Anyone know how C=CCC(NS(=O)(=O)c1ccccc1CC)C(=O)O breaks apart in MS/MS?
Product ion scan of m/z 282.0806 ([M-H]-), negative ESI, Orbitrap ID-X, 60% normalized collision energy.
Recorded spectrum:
strong (>30%): 63.9619 [O2S-] 184.0430 [C8H10NO2S-]
medium (5-30%): 72.0085 [C2H2NO2-] 78.9728 [HNO2S-] 78.9856 79.9806 [H2NO2S-] 169.0322 [C8H9O2S-]
